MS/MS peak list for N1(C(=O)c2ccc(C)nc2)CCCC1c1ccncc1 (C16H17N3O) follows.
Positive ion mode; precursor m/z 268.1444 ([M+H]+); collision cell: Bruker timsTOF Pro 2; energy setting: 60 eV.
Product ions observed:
over 30%: 92.0498 [C6H6N+] 80.0496 [C5H6N+]. 5 to 30%: 65.0388 120.0445 [C7H6NO+] 94.0653 [C6H8N+] 79.0420 [C5H5N+] 106.0650 [C7H8N+]. up to 5%: 119.0605 [C7H7N2+] 147.0921 [C9H11N2+] 105.0453 [C6H5N2+] 78.0338 [C5H4N+] 118.0651 [C8H8N+] 122.0603 [C7H8NO+] 117.0574 [C8H7N+].
CCS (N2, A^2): 168.9
